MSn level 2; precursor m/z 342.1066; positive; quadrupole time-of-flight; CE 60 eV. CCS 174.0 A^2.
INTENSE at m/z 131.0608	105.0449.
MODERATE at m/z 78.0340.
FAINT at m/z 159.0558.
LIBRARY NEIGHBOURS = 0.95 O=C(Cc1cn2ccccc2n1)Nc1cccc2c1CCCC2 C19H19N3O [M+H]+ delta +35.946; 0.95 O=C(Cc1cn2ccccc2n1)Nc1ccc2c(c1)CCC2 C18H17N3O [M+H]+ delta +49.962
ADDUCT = [M+H]+
CANDIDATE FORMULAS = C16H18F2NO3P (+0.3 ppm), C10H20FN5O3S2 (+0.5 ppm), C15H14F3N3O3 (+1.8 ppm), C21H15N3S (+1.9 ppm), C12H18F3N3O3S (-8.1 ppm); 79 CHNOPSFCl formulas within 10 ppm
FORMULA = C15H14F3N3O3
PRECURSOR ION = C15H15F3N3O3+
SMILES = O=C(O)C1CN(C(=O)Cc2cn3ccccc3n2)CC1C(F)(F)F
NAME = (3S,4S)-1-(2-{imidazo[1,2-a]pyridin-2-yl}acetyl)-4-(trifluoromethyl)pyrrolidine-3-carboxylic acid
